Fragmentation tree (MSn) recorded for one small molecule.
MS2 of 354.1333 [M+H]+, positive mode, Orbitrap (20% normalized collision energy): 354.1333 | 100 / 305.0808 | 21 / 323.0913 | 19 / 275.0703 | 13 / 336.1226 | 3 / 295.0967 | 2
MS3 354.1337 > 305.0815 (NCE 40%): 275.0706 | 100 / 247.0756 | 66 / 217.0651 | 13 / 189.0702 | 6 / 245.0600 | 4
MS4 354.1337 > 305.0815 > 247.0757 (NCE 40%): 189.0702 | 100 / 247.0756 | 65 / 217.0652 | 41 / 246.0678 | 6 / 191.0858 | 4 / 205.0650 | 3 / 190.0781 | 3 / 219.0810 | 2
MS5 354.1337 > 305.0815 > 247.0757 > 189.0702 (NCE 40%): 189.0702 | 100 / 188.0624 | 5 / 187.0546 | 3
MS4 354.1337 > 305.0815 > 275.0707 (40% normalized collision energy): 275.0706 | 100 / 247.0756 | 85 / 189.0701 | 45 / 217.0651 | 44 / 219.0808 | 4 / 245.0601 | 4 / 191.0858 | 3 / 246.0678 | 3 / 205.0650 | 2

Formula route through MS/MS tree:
C20H20NO5+ -(CH7NO)-> C19H13O4+ -(C2H2O2)-> C17H11O2+ -(C2H2O2)-> C15H9+
C20H20NO5+ -(CH7NO)-> C19H13O4+ -(CH2O)-> C18H11O3+
Suggest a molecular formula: C20H19NO5. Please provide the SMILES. CN1Cc2c(ccc3c2OCO3)C2C(O)Cc3cc4c(cc3C21)OCO4. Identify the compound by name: Chelidonine. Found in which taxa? Chelidonium majus, Stylophorum diphyllum, Sarcocapnos saetabensis, Sarcocapnos enneaphylla, among others.
